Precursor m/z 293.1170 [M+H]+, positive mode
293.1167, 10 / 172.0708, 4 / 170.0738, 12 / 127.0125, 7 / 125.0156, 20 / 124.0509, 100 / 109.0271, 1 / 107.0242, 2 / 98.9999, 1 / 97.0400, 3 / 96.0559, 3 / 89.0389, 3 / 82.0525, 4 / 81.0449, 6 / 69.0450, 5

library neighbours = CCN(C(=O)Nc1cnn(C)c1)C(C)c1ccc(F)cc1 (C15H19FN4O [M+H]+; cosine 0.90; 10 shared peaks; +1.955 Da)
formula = C14H17ClN4O
groups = urea, benzene ring, pyrazole, aryl chloride
smiles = CCN(Cc1cccc(Cl)c1)C(=O)Nc1cnn(C)c1
instrument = Bruker timsTOF Pro 2
collision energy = stepped 20/40/60 eV
ccs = 173.0
